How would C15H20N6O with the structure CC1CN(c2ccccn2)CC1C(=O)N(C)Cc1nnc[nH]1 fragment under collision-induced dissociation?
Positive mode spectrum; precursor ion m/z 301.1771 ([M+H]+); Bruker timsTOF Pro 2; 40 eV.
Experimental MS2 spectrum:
strong (>30%): 161.108 [C10H13N2+] 171.093 [C11H11N2+] 189.103 [C11H13N2O+]
medium (5-30%): 107.061 [C6H7N2+] 144.081 [C10H10N+] 146.085 [C9H10N2+] 159.093 [C10H11N2+] 174.080 [C8H8N5+]
weak (<5%): 78.035 [C5H4N+] 95.050 [C6H7O+] 95.062 [C5H7N2+] 119.061 [C7H7N2+] 121.041 131.065 133.078 [C8H9N2+] 145.077 [C9H9N2+] 156.069 [C10H8N2+]
